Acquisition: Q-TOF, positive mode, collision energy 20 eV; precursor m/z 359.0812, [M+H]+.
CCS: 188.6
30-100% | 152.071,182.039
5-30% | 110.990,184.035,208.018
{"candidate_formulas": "C16H14N4O4S (+1.0 ppm), C12H17ClF2N2O6 (-1.1 ppm), C14H19ClF3O3P (+7.5 ppm), C10H14ClF3N6O3 (-8.0 ppm), C13H15F5N2O2S (-9.8 ppm); 131 CHNOPSFCl formulas within 10 ppm", "formula": "C16H14N4O4S", "rdbe": "12", "groups": "ester, methoxy, urea, benzene ring, thiophene", "smiles": "COC(=O)c1ccc(NC(=O)NCc2noc(-c3cccs3)n2)cc1"}
